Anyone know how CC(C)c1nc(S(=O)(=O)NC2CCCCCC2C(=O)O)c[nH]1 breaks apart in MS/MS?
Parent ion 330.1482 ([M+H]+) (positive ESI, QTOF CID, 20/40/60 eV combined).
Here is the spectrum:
# tall
95.0860, 123.0811, 173.0385, 312.1382, 330.1489
# medium
67.0544, 70.0652, 93.0704, 109.0765, 190.0650, 216.0442
# short
77.0385, 82.0651, 129.0484, 175.0346, 191.0494
